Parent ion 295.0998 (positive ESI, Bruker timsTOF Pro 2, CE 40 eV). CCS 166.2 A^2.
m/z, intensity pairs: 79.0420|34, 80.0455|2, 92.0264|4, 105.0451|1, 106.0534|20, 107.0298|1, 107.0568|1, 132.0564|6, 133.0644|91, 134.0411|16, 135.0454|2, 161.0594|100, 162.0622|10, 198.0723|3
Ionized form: [M+H]+. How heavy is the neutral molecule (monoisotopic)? 294.0917. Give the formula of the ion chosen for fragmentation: C16H12FN4O+. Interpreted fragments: 161.0594 C8H7N3O+; 134.0411 C8H5FN+. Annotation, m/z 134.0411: C8H5FN+. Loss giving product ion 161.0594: C8H5FN. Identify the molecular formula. C16H11FN4O. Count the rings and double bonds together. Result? 13. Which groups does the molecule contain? nitrile; benzene ring; aryl fluoride. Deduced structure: c1cc(OCc2ccc(F)cc2C#N)cc(-n2cncn2)c1.
